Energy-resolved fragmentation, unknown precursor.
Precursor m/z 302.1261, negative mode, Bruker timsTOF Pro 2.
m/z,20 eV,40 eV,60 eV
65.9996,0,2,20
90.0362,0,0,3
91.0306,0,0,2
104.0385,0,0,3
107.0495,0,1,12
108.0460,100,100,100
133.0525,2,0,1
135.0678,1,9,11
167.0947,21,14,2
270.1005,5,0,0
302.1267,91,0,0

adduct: [M-H]-
fragments: 167.0947 C7H11N4O-, 135.0678 C6H7N4-, 108.0460 C6H6NO-, 65.9996 C3NO-
formula: C14H17N5O3
smiles: COC1CN(C(=O)c2cc(C3CC3)on2)CC1c1c[nH]nn1
